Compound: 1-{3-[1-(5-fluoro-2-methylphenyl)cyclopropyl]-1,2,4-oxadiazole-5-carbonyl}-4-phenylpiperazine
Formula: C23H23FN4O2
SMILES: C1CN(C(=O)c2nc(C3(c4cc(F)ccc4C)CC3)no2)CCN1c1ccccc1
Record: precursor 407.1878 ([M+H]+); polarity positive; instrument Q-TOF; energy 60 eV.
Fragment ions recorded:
strong (>30%): 109.045 118.066 134.051
medium (5-30%): 77.040 91.055 104.050 119.073 120.081 127.055 131.074 132.080 133.046 146.052 147.060 149.077 159.093 160.100 161.064 162.071 174.066
